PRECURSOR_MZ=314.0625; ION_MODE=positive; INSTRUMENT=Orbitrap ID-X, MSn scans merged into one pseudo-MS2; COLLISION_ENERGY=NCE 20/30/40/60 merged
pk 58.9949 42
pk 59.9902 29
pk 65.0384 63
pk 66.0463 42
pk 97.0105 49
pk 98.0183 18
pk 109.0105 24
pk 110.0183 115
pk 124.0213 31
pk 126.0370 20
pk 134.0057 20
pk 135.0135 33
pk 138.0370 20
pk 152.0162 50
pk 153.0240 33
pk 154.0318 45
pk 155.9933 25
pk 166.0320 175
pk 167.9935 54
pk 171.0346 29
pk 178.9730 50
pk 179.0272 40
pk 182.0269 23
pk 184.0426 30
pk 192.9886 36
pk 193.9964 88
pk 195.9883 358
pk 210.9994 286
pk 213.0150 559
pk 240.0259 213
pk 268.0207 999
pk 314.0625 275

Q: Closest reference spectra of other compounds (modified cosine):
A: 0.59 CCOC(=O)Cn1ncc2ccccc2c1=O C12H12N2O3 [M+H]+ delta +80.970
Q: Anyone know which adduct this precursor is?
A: [M+H]+
Q: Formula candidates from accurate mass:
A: C12H15N3O3S2 (-0.8 ppm), C10H17FNO5PS (+1.0 ppm), C14H14Cl2FN3 (+1.1 ppm), C11H15Cl2F2N3O (-2.6 ppm), C12H10ClF2N5O (+3.3 ppm); 34 CHNOPSFCl formulas within 5 ppm
Q: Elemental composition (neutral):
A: C12H15N3O3S2
Q: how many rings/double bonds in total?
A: 7
Q: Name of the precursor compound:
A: ethyl [(3-amino-5,6-dimethyl-4-oxo-3,4-dihydrothieno[2,3-d]pyrimidin-2-yl)sulfanyl]acetate
Q: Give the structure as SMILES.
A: CCOC(=O)CSc1nc2sc(C)c(C)c2c(=O)n1N
